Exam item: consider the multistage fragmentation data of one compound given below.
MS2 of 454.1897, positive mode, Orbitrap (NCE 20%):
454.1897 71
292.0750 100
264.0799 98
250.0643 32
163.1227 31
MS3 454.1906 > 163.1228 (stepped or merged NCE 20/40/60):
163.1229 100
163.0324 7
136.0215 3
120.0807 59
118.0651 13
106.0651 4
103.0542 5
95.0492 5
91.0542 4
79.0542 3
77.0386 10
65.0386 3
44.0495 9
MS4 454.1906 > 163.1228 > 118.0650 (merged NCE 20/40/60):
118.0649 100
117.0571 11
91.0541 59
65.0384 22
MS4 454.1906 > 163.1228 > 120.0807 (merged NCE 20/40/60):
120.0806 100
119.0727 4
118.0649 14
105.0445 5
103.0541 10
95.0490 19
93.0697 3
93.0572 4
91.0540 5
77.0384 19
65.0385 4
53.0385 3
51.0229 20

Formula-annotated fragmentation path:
C23H28N5O3S+ -(C13H13N3O3S)-> C10H15N2+ -(C2H7N)-> C8H8N+
C23H28N5O3S+ -(C13H13N3O3S)-> C10H15N2+ -(C2H5N)-> C8H10N+
ADDUCT: [M+H]+
FORMULA: C23H27N5O3S
SMILES: CCc1cnc2c(c1SCC(=O)N1CCN(c3ccccc3)CC1)c(=O)n(C)c(=O)n2C
